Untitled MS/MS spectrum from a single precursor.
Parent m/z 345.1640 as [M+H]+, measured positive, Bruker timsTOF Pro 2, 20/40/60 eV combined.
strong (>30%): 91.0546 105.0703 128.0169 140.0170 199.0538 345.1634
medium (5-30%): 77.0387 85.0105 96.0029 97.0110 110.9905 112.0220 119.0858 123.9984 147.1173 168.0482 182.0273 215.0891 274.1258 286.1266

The [M+H]+ assignment implies a neutral mass of 345.1640 - 1.0073 = 344.1567 Da.
Only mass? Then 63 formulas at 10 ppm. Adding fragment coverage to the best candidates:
C16H25FN2O3S -0.8 ppm, 93%
C19H24N2O2S +2.5 ppm, 100%
C14H25ClN6S +5.0 ppm, 93%
Top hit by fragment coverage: C19H24N2O2S [+2.5 ppm, RDBE 9]
Explained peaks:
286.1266 C17H20NOS+, loss of C2H5NO
274.1258 C16H20NOS+, loss of C3H5NO
199.0538 C8H11N2O2S+, loss of C11H14
140.0170 C6H6NOS+, loss of C13H19NO
128.0169 C5H6NOS+, loss of C14H19NO
112.0220 C5H6NS+, loss of C14H19NO2
110.9905 C5H3OS+, loss of C14H22N2O
105.0703 C8H9+, loss of C11H16N2O2S
97.0110 C5H5S+, loss of C14H20N2O2
Bond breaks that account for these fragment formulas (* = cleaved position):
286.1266 *Cc1ccc(C(=O)NC(C)C(C)(C)c2ccccc2)s1
274.1258 *c1ccc(C(=O)NC(C)C(C)(C)c2ccccc2)s1
199.0538 *NC(=O)c1ccc(CNC(C)=O)s1
128.0169 *NC(=O)c1ccc(*)s1
Structure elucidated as CC(=O)NCc1ccc(C(=O)NC(C)C(C)(C)c2ccccc2)s1; its formula is C19H24N2O2S.
